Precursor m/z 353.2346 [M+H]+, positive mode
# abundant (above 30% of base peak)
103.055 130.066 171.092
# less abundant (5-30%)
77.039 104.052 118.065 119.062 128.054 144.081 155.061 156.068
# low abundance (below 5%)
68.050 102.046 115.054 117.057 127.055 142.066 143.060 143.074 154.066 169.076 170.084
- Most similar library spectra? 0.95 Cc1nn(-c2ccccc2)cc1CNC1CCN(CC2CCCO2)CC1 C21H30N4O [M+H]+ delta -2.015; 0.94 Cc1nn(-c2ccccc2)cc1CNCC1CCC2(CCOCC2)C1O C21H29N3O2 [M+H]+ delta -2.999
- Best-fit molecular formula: C21H28N4O
- Give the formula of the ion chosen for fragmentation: C21H29N4O+
- Give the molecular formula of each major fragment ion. 171.092 C11H11N2+; 170.084 C11H10N2+; 156.068 C10H8N2+; 155.061 C10H7N2+; 143.060 C9H7N2+; 119.062 C7H7N2+; 118.065 C8H8N+; 77.039 C6H5+
- Inferred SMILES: c1ccccc1-n1cc(CN2CCCC(C(=O)NCC3CC3)C2)c(C)n1
- Which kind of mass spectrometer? Bruker timsTOF Pro 2
- Energy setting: 60 eV
- CCS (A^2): 195.8
